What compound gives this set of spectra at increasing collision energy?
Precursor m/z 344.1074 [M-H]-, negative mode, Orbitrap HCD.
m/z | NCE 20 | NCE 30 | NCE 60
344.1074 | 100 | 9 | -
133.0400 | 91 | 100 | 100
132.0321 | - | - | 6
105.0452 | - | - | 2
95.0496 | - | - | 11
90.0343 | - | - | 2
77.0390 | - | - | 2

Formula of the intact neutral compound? C17H19N3O3S
Suggested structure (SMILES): Cc1ccc(S(=O)(=O)NCCn2cc(-c3ccco3)cn2)cc1C
